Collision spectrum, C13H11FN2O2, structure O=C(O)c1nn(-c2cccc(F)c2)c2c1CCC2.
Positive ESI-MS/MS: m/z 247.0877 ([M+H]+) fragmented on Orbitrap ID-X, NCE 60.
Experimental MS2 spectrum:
peak_list = [
    (247.088,19,"C13H12FN2O2+"),
    (229.077,15,"C13H10FN2O+"),
    (174.071,5),
    (173.051,18,"C10H6FN2+"),
    (161.064,6),
    (146.040,9),
    (135.048,100),
    (123.035,15),
    (113.040,23),
    (80.049,6),
    (53.039,17)
]
